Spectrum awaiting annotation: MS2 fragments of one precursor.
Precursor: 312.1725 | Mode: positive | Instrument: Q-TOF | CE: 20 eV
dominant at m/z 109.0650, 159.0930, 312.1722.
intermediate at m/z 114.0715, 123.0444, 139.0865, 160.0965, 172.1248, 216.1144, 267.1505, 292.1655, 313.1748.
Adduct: [M+H]+
Precursor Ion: C15H23FN3O3+
Fragments: 292.1655 C15H22N3O3+, 267.1505 C14H20FN2O2+, 216.1144 C9H15FN3O2+, 172.1248 C8H15FN3+, 159.0930 C7H12FN2O+, 139.0865 C7H11N2O+, 123.0444 C7H7O2+, 114.0715 C6H9FN+
Neutral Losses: FH (hydrogen fluoride) to 292.1655, CH3NO (formamide (or NH3 + CO)) to 267.1505
Formula: C15H22FN3O3
Smiles: Cc1cc(C)c(C(=O)N(C)CC2CC(F)CN2CC(N)=O)o1
Name: N-{[(2S,4S)-1-(carbamoylmethyl)-4-fluoropyrrolidin-2-yl]methyl}-N,3,5-trimethylfuran-2-carboxamide
